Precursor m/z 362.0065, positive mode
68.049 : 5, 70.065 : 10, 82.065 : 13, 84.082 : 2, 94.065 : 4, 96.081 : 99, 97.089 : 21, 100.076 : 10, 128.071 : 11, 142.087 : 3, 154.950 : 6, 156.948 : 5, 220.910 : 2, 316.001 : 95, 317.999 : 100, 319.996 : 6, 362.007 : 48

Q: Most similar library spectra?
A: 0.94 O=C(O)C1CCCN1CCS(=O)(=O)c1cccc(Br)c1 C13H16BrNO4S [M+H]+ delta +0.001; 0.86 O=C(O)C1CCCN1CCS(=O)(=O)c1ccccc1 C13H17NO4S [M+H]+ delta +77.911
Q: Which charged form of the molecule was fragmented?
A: [M+H]+
Q: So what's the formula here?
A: C13H16BrNO4S
Q: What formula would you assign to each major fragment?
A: 316.001 C12H15BrNO2S+; 128.071 C6H10NO2+; 97.089 C6H11N+; 96.081 C6H10N+; 82.065 C5H8N+
Q: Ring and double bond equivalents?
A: 6
Q: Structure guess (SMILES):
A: O=C(O)C1CCCN1CCS(=O)(=O)c1ccc(Br)cc1
Q: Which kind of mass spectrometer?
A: Bruker timsTOF Pro 2
Q: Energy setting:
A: stepped 20/40/60 eV
Q: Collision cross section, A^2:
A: 172.5
